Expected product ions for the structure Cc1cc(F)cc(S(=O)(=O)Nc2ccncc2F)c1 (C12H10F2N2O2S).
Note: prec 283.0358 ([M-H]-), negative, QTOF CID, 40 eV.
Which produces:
>30% | 110.029, 111.037
5-30% | 125.041, 198.060, 199.068, 219.075, 283.036
<5% | 179.061
Collision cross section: 157.6
